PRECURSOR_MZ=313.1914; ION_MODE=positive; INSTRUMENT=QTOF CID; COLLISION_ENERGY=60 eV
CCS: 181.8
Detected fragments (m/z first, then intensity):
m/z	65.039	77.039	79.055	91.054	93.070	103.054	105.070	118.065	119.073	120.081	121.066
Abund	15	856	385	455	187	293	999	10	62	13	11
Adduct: [M+H]+
Neutral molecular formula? C19H24N2O2
Tentative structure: c1cc(CNC(=O)NCc2ccc(C)cc2)ccc1COCC
